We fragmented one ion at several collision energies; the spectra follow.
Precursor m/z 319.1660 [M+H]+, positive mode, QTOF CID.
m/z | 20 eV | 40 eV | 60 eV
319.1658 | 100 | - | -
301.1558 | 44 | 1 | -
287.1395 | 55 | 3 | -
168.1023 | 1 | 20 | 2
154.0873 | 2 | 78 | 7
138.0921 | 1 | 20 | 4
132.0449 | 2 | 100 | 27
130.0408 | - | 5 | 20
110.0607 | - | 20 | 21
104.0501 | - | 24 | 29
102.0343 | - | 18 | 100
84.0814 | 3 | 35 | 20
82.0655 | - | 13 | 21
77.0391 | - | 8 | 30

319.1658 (C17H23N2O4+) rules the low-energy spectrum, and 102.0343 (C7H4N+) rules the high-energy one.
- Which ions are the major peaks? 301.1558 C17H21N2O3+, 287.1395 C16H19N2O3+, 168.1023 C9H14NO2+, 154.0873 C8H12NO2+, 138.0921 C8H12NO+, 132.0449 C8H6NO+, 110.0607 C6H8NO+, 104.0501 C7H6N+
- Molecular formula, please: C17H22N2O4
- Best-matching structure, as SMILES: COCC1CN(C(=O)COc2ccccc2C#N)CC(C)(C)O1
